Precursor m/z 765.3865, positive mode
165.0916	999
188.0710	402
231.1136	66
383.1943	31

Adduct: [2M+H]+
Formula: C22H26N2O4
Precursor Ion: C44H53N4O8+
Smiles: COc1cc(C)c(CN(C)C(=O)c2ccc3c(c2)CCCC(=O)N3)cc1OC
Instrument: Bruker timsTOF Pro 2
Collision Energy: 40 eV
Ccs: 273.3
